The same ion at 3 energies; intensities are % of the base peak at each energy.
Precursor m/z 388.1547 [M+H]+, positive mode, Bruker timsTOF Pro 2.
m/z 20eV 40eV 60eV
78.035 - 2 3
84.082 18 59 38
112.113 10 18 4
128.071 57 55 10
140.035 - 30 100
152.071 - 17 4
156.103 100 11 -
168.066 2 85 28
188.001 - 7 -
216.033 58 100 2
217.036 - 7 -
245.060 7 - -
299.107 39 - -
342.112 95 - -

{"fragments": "342.112 C14H20N3O5S+; 299.107 C13H19N2O4S+; 216.033 C8H10NO4S+; 156.103 C8H14NO2+; 152.071 C8H10NO2+; 128.071 C6H10NO2+; 112.113 C7H14N+; 84.082 C5H10N+", "formula": "C16H25N3O6S", "smiles": "CCOC(=O)c1cc(S(=O)(=O)NC2CCN(C(=O)OCC)CC2)cn1C"}
